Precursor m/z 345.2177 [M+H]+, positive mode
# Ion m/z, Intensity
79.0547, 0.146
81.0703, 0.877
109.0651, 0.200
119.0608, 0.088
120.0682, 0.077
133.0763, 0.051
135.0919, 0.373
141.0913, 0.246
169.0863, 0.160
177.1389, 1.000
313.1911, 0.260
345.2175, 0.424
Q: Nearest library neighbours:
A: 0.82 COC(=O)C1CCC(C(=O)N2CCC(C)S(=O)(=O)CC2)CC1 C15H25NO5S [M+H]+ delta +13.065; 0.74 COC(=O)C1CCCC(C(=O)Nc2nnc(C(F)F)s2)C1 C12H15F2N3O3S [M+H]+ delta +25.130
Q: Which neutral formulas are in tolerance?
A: C20H28N2O3 (+1.3 ppm), C13H25FN8O2 (+5.7 ppm), C17H32N2O3S (-8.5 ppm); 27 CHNOPSFCl formulas within 10 ppm
Q: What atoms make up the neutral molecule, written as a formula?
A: C20H28N2O3
Q: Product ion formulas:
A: 177.1389 C11H17N2+, 135.0919 C8H11N2+, 81.0703 C6H9+
Q: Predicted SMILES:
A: C(=O)(OC)C1CCC(C(=O)N2c3ccccc3N(C)CCC2C)CC1
Q: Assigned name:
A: methyl 4-(2,5-dimethyl-2,3,4,5-tetrahydro-1H-1,5-benzodiazepine-1-carbonyl)cyclohexane-1-carboxylate
Q: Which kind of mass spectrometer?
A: Bruker timsTOF Pro 2
Q: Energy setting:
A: stepped 20/40/60 eV
Q: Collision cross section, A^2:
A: 180.6
